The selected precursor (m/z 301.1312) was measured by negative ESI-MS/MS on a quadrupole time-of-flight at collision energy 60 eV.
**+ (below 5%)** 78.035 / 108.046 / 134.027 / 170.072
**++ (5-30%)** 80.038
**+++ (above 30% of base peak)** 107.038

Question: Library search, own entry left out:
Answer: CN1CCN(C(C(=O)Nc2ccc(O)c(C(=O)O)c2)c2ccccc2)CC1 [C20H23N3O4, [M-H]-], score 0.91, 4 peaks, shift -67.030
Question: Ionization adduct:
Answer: [M-H]-
Question: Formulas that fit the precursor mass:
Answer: C8H24ClN6O2P (-0.7 ppm), C15H18N4O3 (+1.9 ppm), C10H18F4N4O2 (+6.2 ppm); 32 CHNOPSFCl formulas within 10 ppm
Question: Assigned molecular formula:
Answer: C15H18N4O3
Question: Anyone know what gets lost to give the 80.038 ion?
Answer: C11H13N2O3
Question: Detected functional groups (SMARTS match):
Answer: amide, benzene ring, imidazole
Question: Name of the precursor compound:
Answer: N-{4-[(dimethylcarbamoyl)methoxy]phenyl}-2-methyl-1H-imidazole-4-carboxamide
Question: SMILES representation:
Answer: C(=O)(Nc1ccc(OCC(=O)N(C)C)cc1)c1c[nH]c(C)n1
